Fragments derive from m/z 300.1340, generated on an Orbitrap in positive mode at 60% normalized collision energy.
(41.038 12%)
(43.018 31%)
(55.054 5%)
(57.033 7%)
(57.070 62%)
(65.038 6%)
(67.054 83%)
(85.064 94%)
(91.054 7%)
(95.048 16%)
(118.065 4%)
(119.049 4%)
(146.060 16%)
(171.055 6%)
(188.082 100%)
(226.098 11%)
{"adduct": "[M+H]+", "neutral_mass": "299.1270", "candidate_formulas": "C16H17N3O3 (-0.9 ppm), C9H17N9OS (-3.2 ppm), C11H20F3N3OS (-4.0 ppm); 17 CHNOPSFCl formulas within 5 ppm", "formula": "C16H17N3O3", "smiles": "O=C(Nc1ncc(Oc2ccccc2)cn1)C1CCCCO1"}
